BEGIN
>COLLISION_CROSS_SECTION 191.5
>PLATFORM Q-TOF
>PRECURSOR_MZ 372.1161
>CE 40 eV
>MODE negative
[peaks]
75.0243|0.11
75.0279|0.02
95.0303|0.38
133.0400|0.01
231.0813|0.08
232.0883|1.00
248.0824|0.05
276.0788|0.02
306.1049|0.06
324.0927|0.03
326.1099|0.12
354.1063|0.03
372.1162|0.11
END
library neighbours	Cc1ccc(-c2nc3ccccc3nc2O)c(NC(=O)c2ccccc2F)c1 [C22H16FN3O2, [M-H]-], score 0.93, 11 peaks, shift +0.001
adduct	[M-H]-
neutral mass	373.1227
candidate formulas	C16H24ClN3O3S (+1.8 ppm), C22H16FN3O2 (+1.9 ppm), C16H18F3N3O4 (-4.2 ppm), C17H16F5N3O (+5.4 ppm), C13H23F3N3O2PS (+8.9 ppm); 104 CHNOPSFCl formulas within 10 ppm
formula	C22H16FN3O2
rdbe	16
smiles	Cc1ccc(NC(=O)c2cccc(F)c2)c(-c2nc3ccccc3nc2O)c1
